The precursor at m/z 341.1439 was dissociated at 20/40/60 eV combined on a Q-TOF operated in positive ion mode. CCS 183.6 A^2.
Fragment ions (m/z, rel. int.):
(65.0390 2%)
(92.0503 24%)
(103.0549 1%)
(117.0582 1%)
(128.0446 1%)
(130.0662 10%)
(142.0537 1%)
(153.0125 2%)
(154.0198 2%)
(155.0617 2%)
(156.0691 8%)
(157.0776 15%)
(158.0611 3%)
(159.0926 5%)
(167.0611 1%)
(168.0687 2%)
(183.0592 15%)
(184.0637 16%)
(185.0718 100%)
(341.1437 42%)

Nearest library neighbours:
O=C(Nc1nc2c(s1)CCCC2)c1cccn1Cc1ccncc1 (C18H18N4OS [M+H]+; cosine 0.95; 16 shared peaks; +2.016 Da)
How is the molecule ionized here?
[M+H]+
What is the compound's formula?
C18H20N4OS
Degrees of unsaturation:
11
Identify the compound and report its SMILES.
CCC(C)c1csc(NC(=O)c2cccn2Cc2ccncc2)n1
What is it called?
N-[4-(butan-2-yl)-1,3-thiazol-2-yl]-1-[(pyridin-4-yl)methyl]-1H-pyrrole-2-carboxamide
